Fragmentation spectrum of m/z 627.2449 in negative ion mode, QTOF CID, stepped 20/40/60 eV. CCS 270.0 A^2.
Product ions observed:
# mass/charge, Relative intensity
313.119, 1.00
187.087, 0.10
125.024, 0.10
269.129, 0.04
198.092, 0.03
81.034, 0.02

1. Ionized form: [2M-H]-
2. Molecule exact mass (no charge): 314.1267
3. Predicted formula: C17H18N2O4
4. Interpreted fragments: 313.119 C17H17N2O4-; 269.129 C16H17N2O2-; 198.092 C13H12NO-; 187.087 C11H11N2O-; 125.024 C6H5O3-
5. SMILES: Cc1cccc(C2C(=O)NCCN2Cc2occc2C(=O)O)c1
6. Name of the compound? 2-{[2-(3-methylphenyl)-3-oxopiperazin-1-yl]methyl}furan-3-carboxylic acid
